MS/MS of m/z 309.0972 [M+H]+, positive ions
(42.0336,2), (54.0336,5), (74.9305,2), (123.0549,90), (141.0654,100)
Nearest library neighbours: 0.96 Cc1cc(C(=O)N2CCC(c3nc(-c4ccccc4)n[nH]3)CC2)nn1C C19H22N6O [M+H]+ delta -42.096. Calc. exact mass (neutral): 308.0896. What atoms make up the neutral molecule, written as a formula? C11H12F4N4O2. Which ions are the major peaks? 123.0549 C6H7N2O+; 54.0336 C3H4N+. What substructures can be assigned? amide; alcohol; pyrazole. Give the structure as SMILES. Cc1cc(C(=O)N2N=C(C(F)F)CC2(O)C(F)F)nn1C. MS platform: Orbitrap ID-X. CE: 60% (normalized).
